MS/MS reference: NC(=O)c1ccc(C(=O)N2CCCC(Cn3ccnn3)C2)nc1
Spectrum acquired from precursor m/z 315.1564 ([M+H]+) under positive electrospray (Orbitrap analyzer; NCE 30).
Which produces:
139.0502 100
167.0452 97
246.1240 77
257.1400 36
203.0929 22
192.0769 21
178.0613 18
81.0698 16
190.0613 11
96.0807 8
229.1086 8
98.0964 7
56.0494 5
287.1508 4
165.1024 4
232.1085 4
315.1564 3
79.0541 3
230.1295 3
217.0976 3
